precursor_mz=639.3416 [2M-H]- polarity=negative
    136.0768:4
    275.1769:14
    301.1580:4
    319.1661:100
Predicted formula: C17H24N2O4. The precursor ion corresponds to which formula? C34H47N4O8-. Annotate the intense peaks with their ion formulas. 319.1661 C17H23N2O4-; 275.1769 C16H23N2O2-; 136.0768 C8H10NO-. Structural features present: carboxylic acid; amide; pyridine; piperidine. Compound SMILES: CC(C)c1cc(C(=O)N2CCCCC2CCC(=O)O)cc(O)n1. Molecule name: 3-{1-[2-hydroxy-6-(propan-2-yl)pyridine-4-carbonyl]piperidin-2-yl}propanoic acid. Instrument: Bruker timsTOF Pro 2. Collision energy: stepped 20/40/60 eV. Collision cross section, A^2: 245.9.
